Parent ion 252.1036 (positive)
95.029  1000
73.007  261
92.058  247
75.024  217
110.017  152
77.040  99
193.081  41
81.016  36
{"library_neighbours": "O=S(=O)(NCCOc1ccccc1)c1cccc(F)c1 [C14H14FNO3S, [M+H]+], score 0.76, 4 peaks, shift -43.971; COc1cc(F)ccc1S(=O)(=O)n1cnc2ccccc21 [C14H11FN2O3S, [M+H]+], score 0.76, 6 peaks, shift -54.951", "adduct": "[M+H-H2O]+", "candidate_formulas": "C13H16FNO4 (+2.1 ppm), C7H20N5O2PS (-2.4 ppm), C9H15N7OS (+3.7 ppm), C7H17FN5O3P (+5.9 ppm); 19 CHNOPSFCl formulas within 10 ppm", "formula": "C13H16FNO4", "smiles": "O=C(NCC(C)(C)C(=O)O)c1ccc(F)c(OC)c1", "instrument": "Bruker timsTOF Pro 2", "collision_energy": "60 eV", "ccs": "162.4"}
